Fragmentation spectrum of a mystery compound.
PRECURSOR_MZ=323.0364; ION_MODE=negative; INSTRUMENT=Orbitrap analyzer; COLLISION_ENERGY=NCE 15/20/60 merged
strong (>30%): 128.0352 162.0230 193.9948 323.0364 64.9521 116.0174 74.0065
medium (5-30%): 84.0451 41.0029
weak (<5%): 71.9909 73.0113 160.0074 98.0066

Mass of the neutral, [M-H]- basis: 323.0364 + 1.0073 = 324.0437 Da
Even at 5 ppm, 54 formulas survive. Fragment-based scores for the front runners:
C8H7F3N6O5 +2.1 ppm, 71%
C12H13N4O3PS -2.8 ppm, 81%
C8H15F3N2O4S2 +3.5 ppm, 92%
C10H16N2O6S2 -4.0 ppm, 92%
Parsimony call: C10H16N2O6S2 (-4.0 ppm, RDBE 4) beats C8H15F3N2O4S2, which covers the fragments equally but needs more heteroatom kinds.
Which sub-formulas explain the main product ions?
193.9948 C5H8NO3S2-, loss of C5H7NO3
162.0230 C5H8NO3S-, loss of C5H7NO3S
128.0352 C5H6NO3-, loss of C5H9NO3S2
116.0174 C4H6NOS-, loss of C6H9NO5S
84.0451 C4H6NO-, loss of C6H9NO5S2
74.0065 C2H4NS-, loss of C8H11NO6S
64.9521 HS2-, loss of C10H14N2O6
41.0029 C2HO-, loss of C8H14N2O5S2
State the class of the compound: Organic acids and derivatives > Carboxylic acids and derivatives > Amino acids, peptides, and analogues
Top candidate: N,N'-Diacetyl-L-cystine, C10H16N2O6S2, SMILES CC(=O)NC(CSSCC(NC(C)=O)C(=O)O)C(=O)O
Isomers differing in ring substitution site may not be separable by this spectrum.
